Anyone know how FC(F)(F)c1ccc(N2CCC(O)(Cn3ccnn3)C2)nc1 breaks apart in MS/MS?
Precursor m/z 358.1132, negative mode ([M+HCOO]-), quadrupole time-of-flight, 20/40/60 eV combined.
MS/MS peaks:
 ProductMz  INTENSITY Annotation
--------------------------------
    68.025         10    C2H2N3-
   154.049         10
   174.054         10   C8H7F3N-
   201.026          5
   201.030          3
   229.060        100 C10H8F3N2O-
   312.107         46 C13H13F3N5O-
   358.112         26
Ion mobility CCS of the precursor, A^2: 188.6
